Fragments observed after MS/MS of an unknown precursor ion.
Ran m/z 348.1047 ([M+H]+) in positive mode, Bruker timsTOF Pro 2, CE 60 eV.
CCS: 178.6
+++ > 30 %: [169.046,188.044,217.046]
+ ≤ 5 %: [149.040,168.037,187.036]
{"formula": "C18H15F2NO4", "smiles": "O=C(O)C1CN(C(=O)c2ccc(-c3ccc(F)cc3)cc2F)CCO1"}
